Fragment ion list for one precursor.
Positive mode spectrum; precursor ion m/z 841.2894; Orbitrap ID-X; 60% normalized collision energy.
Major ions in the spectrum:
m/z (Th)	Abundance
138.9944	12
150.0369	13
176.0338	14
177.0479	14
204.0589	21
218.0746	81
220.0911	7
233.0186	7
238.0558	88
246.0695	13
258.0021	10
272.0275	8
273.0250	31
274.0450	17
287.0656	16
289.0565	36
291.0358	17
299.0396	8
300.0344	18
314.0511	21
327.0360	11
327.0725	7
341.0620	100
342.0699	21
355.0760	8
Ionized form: [M+H]+
Give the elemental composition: C42H45ClN8O7S
Proper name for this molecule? dBET6
Give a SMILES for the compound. Cc1sc2c(c1C)C(c1ccc(Cl)cc1)=NC(CC(=O)NCCCCCCCCNC(=O)COc1cccc3c1C(=O)N(C1CCC(=O)NC1=O)C3=O)c1nnc(C)n1-2
